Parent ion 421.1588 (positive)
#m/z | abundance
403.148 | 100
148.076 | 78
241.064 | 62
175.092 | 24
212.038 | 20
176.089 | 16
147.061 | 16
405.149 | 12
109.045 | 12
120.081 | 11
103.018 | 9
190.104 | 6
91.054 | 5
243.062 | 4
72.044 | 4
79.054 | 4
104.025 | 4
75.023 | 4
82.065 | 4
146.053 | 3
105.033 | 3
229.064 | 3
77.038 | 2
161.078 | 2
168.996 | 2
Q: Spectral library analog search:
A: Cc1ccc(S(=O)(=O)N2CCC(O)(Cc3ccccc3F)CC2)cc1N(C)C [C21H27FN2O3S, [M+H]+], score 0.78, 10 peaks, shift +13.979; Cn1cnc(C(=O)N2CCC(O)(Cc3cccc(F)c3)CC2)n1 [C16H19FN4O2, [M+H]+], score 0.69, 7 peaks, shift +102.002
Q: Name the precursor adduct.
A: [M+H]+
Q: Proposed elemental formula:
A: C21H25FN2O4S
Q: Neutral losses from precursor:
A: H2O (water) to 403.148
Q: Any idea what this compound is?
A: 3-({4-[(3-fluorophenyl)methyl]-4-hydroxypiperidin-1-yl}sulfonyl)-N,N-dimethylbenzamide
Q: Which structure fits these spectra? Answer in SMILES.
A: CN(C)C(=O)c1cccc(S(=O)(=O)N2CCC(O)(Cc3cccc(F)c3)CC2)c1
Q: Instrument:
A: Bruker timsTOF Pro 2
Q: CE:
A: stepped 20/40/60 eV
Q: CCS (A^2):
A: 192.9
